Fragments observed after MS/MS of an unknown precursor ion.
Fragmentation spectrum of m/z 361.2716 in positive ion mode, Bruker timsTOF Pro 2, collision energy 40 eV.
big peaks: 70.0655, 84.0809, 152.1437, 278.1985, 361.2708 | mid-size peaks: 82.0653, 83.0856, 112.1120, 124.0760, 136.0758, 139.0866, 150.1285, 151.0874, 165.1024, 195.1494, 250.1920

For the [M+H]+ case the neutral comes to 361.2716 - 1.0073 = 360.2643 Da.
15 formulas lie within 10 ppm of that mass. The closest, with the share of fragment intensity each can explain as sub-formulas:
C19H32N6O +1.6 ppm, 100%
C17H37N4O2P -3.0 ppm, 92%
C19H37FN2OS +9.1 ppm, 92%
The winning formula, C19H32N6O, shows a +1.6 ppm deviation and RDBE 7.
Product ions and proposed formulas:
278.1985 C14H24N5O+, loss of C5H9N
195.1494 C11H19N2O+, loss of C8H14N4
152.1437 C10H18N+, loss of C9H15N5O
112.1120 C7H14N+, loss of C12H19N5O
84.0809 C5H10N+, loss of C14H23N5O; tetrahydropyridinium (piperidine type)
82.0653 C5H8N+, loss of C14H25N5O
70.0655 C4H8N+, loss of C15H25N5O; pyrrolinium (proline/pyrrolidine immonium)
Assign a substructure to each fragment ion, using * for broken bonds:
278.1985 *n1nnc(C(=O)NC2CCN(CC3CCCC3)C2)c1C
195.1494 *C(=O)NC1CCN(CC2CCCC2)C1
152.1437 *C1CCN(CC2CCCC2)C1
84.0809 *C1CCNCC1
Best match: N-[1-(cyclopentylmethyl)pyrrolidin-3-yl]-5-methyl-1-(piperidin-4-yl)-1H-1,2,3-triazole-4-carboxamide (C19H32N6O), SMILES c1(C)c(C(=O)NC2CCN(CC3CCCC3)C2)nnn1C1CCNCC1
